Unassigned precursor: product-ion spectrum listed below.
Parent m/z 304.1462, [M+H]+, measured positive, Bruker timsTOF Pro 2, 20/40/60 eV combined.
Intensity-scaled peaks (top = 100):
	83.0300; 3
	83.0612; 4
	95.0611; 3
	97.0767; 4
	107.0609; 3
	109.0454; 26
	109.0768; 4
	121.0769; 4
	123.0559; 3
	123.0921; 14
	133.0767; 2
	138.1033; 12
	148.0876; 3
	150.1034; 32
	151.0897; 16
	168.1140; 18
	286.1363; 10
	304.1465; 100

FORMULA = C16H18FN3O2
SMILES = Cn1ccnc1C1OCCC1NC(=O)Cc1ccc(F)cc1
